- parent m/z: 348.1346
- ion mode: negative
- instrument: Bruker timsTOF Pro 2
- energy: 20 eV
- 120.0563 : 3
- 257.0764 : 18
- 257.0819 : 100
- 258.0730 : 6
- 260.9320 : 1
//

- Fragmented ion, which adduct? [M-H]-
- Possible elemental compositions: C8H19F4N9S (-0.4 ppm), C20H19N3O3 (-2.2 ppm), C14H25FN3O2PS (+8.5 ppm), C18H16FN7 (-9.3 ppm); 66 CHNOPSFCl formulas within 10 ppm
- What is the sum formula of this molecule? C20H19N3O3
- Formula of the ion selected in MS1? C20H18N3O3-
- Product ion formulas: 257.0819 C13H11N3O3-, 120.0563 C6H6N3-
- Compound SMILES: O=C(c1cc(OCc2ccccc2)ccc1O)N1CCc2[nH]ncc2C1
